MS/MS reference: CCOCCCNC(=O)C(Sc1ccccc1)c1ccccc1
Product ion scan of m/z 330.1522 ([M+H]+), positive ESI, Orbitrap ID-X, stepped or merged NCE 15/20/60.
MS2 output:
# MZ,INTENSITY,Ion
330.1514,33,C19H24NO2S+
284.1102,100,C17H18NOS+
220.1331,10,C13H18NO2+
199.0575,6,C13H11S+
197.0418,5,C13H9S+
192.1381,51,C12H18NO+
176.1069,12,C11H14NO+
175.0991,69,C11H13NO+
174.0913,13,C11H12NO+
146.0961,13,C10H12N+
146.0598,6,C9H8NO+
120.0805,17,C8H10N+
118.0648,21,C8H8N+
118.0410,49,C8H6O+
104.1068,8,C5H14NO+
91.0538,84,C7H7+
59.0488,5,C3H7O+
58.0648,6,C3H8N+
57.0332,7,C3H5O+
56.0493,12,C3H6N+
